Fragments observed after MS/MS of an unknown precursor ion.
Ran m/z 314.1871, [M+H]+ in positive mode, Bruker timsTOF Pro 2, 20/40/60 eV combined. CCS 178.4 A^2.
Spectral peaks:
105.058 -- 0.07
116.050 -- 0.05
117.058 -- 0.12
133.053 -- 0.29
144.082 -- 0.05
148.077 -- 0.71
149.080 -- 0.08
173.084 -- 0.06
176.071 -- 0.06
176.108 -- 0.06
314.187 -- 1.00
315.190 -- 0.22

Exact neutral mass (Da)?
313.1790
PRECURSOR_FORMULA:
C18H24N3O2+
Which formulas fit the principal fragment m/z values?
176.071 C10H10NO2+, 148.077 C9H10NO+, 133.053 C8H7NO+, 117.058 C8H7N+, 105.058 C7H7N+
Formula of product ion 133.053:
C8H7NO+
Loss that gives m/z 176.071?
C8H14N2
Formula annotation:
C18H23N3O2
RDBE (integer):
9
Substructures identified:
amide; methoxy; benzene ring; imidazole
Annotation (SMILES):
C1CCc2cc(OC)ccc2N1C(=O)Cn1ccnc1C(C)C
